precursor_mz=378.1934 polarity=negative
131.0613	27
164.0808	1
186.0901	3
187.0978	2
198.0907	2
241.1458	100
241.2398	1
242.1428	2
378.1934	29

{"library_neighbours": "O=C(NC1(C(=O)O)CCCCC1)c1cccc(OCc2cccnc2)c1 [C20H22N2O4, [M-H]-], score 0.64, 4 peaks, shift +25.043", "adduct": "[M-H]-", "neutral_mass": "379.2008", "candidate_formulas": "C21H25N5O2 (-0.4 ppm), C15H30ClF4N3O (-1.8 ppm), C19H30N3O3P (-4.8 ppm), C11H28F3N7O2S (+7.8 ppm); 43 CHNOPSFCl formulas within 10 ppm", "formula": "C21H25N5O2", "fragments": "241.1458 C14H17N4-", "groups": "ester, methoxy, aniline nitrogen, benzene ring", "smiles": "COC(=O)c1cc(CNc2cc(-c3nnc4n3CCCCC4)ccc2C)c[nH]1", "instrument": "Bruker timsTOF Pro 2", "collision_energy": "20/40/60 eV combined", "ccs": "191.8"}
